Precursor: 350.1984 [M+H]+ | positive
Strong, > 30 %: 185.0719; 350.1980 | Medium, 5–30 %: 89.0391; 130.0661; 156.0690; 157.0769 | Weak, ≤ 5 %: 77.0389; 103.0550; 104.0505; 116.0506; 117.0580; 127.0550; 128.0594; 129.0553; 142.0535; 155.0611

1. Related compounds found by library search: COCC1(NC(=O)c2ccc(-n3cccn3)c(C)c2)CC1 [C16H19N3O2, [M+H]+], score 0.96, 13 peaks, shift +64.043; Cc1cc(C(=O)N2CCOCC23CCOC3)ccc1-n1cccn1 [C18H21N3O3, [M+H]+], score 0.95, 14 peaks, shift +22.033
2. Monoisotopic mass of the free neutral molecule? 349.1903
3. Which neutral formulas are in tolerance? C17H32FNOS2 (+0.5 ppm), C20H23N5O (+2.5 ppm), C16H28FNO6 (+3.0 ppm), C15H23F4N5 (+6.2 ppm), C17H27N5OS (-7.2 ppm); 27 CHNOPSFCl formulas within 10 ppm
4. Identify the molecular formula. C20H23N5O
5. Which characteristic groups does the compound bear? amide, benzene ring, piperidine, imidazole, pyrazole
6. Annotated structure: C1CN(C(=O)c2ccc(-n3cccn3)c(C)c2)CCC1Cc1ncc[nH]1
7. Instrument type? Bruker timsTOF Pro 2
8. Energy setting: 20/40/60 eV combined
9. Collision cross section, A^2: 191.1
